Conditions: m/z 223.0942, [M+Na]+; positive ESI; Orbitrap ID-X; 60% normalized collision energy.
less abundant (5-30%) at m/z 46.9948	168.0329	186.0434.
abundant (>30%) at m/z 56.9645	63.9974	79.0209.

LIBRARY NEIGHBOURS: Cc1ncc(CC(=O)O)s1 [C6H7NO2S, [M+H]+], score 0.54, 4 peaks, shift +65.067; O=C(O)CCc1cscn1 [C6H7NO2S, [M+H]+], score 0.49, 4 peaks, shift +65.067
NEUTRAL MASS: 200.1049
FORMULA: C10H16O4
